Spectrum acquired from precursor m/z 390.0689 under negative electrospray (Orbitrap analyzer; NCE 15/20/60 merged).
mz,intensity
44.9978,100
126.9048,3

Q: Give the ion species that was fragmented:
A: [M+HCOO]-
Q: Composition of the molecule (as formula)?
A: C14H19NO5S2
Q: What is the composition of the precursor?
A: C15H20NO7S2-
Q: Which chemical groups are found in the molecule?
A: sulfone, sulfonamide, benzene ring, pyrrolidine
Q: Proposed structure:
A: CS(=O)(=O)C1CCN(S(=O)(=O)c2ccc3c(c2)CCCO3)C1
